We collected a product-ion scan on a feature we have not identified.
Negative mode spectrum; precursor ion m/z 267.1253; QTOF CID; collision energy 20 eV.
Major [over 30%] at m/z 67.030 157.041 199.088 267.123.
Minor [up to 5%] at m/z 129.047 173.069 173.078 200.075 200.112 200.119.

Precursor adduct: [M-H]-. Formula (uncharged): C15H16N4O. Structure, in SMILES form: C(NC(=O)CCCn1ccnc1)c1ccc(C#N)cc1.
